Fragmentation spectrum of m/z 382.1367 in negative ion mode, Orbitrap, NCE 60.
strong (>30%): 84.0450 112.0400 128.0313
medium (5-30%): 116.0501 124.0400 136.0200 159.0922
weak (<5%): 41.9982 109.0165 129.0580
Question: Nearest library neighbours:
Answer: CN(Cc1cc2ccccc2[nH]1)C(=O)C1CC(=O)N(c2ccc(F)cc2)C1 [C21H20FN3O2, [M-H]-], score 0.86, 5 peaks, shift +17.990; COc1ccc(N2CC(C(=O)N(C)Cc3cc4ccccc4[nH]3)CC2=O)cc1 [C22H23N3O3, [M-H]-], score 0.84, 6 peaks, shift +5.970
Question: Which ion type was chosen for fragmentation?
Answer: [M-H]-
Question: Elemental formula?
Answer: C21H19F2N3O2
Question: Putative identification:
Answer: 1-(2,6-difluorophenyl)-N-[(1H-indol-2-yl)methyl]-N-methyl-5-oxopyrrolidine-3-carboxamide
Question: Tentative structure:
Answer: CN(Cc1cc2ccccc2[nH]1)C(=O)C1CC(=O)N(c2c(F)cccc2F)C1
